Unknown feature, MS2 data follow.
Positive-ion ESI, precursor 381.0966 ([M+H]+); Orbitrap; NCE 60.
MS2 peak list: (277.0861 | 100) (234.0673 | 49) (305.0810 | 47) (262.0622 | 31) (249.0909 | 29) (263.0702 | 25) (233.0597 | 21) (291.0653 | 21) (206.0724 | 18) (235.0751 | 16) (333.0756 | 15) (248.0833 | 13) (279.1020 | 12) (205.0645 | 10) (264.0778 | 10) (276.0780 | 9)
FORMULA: C21H16O7
GROUPS: lactone; phenol; methoxy; benzene ring
SMILES: COc1cc2c(O)c3c(c(-c4ccc5c(c4)OCO5)c2cc1OC)C(=O)OC3
NAME: Diphyllin
REPORTED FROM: Cleistanthus collinus, Justicia procumbens and others
